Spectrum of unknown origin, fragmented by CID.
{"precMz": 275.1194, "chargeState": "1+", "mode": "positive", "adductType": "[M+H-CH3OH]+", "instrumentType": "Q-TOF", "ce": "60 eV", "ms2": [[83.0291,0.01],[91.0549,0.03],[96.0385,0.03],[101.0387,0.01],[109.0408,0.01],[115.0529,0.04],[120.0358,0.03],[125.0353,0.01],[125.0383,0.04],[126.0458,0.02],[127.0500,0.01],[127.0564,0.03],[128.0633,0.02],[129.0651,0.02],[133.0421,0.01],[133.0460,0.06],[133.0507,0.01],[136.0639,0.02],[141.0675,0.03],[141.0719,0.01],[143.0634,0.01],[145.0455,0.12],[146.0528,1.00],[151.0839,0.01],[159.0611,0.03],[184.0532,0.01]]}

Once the [M+H-CH3OH]+ adduct is accounted for, M = 275.1194 + 31.0189 = 306.1383 Da.
33 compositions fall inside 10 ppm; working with C16H19FN2O3 (+1.2 ppm; RDBE 8).
Main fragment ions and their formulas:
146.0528 C10H7F+, loss of C5H9N2O2
145.0455 C10H6F+, loss of C5H10N2O2
133.0460 C9H6F+, loss of C6H10N2O2
125.0383 C10H5+, loss of C5H11FN2O2
115.0529 C9H7+, loss of C6H9FN2O2
The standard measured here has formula C16H19FN2O3 and structure COC(=O)CCNC(=O)N1CC=C(c2ccc(F)cc2)CC1.
